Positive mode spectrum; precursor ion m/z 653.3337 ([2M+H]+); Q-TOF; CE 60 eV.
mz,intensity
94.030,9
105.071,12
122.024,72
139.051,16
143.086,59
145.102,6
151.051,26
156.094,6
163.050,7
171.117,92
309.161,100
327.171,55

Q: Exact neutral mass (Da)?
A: 326.1630
Q: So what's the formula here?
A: C19H22N2O3
Q: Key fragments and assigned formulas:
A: 327.171 C19H23N2O3+, 309.161 C19H21N2O2+, 171.117 C13H15+, 143.086 C11H11+, 122.024 C6H4NO2+
Q: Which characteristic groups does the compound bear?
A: amide; alcohol; benzene ring; pyridine; piperidine
Q: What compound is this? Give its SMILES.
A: Cc1cccc(CC2(O)CCN(C(=O)c3cc[nH]c(=O)c3)CC2)c1
